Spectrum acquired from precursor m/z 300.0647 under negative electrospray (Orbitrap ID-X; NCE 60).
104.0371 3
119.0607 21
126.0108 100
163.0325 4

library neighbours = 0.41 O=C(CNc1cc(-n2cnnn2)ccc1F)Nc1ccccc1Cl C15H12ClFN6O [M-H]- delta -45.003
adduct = [M-H]-
neutral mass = 301.0730
candidate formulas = C12H16FN3OS2 (+0.3 ppm), C17H10F3NO (+1.8 ppm), C15H7N7O (+2.6 ppm), C14H12ClN5O (-3.5 ppm), C11H15N3O5S (-4.2 ppm); 26 CHNOPSFCl formulas within 5 ppm
formula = C14H12ClN5O
smiles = Cn1nnc2cc(NC(=O)Nc3ccc(Cl)cc3)ccc21
